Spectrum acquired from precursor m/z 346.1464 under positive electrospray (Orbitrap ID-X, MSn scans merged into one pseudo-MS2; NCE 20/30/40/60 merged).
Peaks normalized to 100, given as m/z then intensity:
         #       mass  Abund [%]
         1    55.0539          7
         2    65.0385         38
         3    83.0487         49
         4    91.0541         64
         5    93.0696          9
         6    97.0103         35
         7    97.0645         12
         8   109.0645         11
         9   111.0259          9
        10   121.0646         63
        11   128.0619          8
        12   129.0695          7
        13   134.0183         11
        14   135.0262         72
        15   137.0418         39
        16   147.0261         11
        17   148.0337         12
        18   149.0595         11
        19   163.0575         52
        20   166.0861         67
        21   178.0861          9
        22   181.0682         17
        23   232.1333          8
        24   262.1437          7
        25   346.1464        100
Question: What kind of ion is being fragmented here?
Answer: [M+H]+
Question: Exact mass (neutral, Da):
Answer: 345.1399
Question: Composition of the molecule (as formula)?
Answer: C19H23NO3S
Question: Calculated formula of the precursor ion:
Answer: C19H24NO3S+
Question: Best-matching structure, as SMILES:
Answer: c1cc(C2(CNC(=O)COc3ccccc3C)CCOCC2)cs1
